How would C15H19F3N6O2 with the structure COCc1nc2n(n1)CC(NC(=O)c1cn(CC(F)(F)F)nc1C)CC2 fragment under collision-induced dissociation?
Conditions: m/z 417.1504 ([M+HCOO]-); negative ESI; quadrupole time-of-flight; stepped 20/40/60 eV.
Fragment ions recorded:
{"mzs": [163.049,164.083,206.057,207.088,371.144], "intensities": [17,6,2,4,100], "annotation": ["C6H6F3N2-","C8H10N3O-","","C9H11N4O2-","C15H18F3N6O2-"]}
CCS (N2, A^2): 201.2
